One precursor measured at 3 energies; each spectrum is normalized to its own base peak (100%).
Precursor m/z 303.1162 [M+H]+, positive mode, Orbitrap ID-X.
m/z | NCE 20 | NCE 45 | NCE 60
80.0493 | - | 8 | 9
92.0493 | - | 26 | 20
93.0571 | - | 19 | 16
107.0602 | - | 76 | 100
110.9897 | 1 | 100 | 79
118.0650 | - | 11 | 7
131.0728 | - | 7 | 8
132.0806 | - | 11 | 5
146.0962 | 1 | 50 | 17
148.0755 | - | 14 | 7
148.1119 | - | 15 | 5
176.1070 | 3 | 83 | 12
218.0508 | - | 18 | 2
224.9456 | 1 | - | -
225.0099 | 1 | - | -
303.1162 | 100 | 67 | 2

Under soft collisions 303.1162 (C16H19N2O2S+) leads; under hard collisions 107.0602 (C6H7N2+) leads.
Assign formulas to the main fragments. 218.0508 C11H10N2OS+, 176.1070 C11H14NO+, 148.1119 C10H14N+, 148.0755 C9H10NO+, 146.0962 C10H12N+, 132.0806 C9H10N+, 118.0650 C8H8N+, 110.9897 C5H3OS+. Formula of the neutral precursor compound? C16H18N2O2S. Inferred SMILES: O=C(NC(c1cccnc1)C1CCOCC1)c1ccsc1.
